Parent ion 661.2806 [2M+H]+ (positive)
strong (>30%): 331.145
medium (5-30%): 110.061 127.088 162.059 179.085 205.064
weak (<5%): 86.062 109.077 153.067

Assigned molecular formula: C13H22N4O4S
Which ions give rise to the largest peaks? 205.064 C7H13N2O3S+, 162.059 C6H12NO2S+, 127.088 C6H11N2O+, 110.061 C6H8NO+
Which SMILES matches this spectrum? CCc1noc(C)c1NC(=O)NC1CCCN(S(C)(=O)=O)C1
Instrument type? Bruker timsTOF Pro 2
CE: 20/40/60 eV combined
CCS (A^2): 239.3
